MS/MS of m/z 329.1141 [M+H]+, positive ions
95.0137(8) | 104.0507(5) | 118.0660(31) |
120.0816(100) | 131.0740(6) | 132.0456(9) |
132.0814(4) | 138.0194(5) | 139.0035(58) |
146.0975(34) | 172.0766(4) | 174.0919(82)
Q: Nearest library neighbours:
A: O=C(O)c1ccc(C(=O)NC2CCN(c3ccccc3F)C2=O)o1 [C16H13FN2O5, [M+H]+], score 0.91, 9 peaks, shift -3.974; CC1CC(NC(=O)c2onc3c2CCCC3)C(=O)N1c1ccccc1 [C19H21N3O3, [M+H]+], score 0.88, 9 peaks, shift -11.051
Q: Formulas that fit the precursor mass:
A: C17H22ClFOS (+1.3 ppm), C8H18F2N8S2 (+1.3 ppm), C17H16N2O5 (+2.7 ppm), C9H20N4O7S (+4.7 ppm), C12H14F2N6O3 (-8.3 ppm); 67 CHNOPSFCl formulas within 10 ppm
Q: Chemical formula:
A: C17H16N2O5
Q: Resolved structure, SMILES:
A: c1(C(=O)NC2CC(C)N(c3ccccc3)C2=O)ccc(C(=O)O)o1
Q: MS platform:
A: Bruker timsTOF Pro 2
Q: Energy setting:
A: 40 eV
Q: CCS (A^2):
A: 178.6
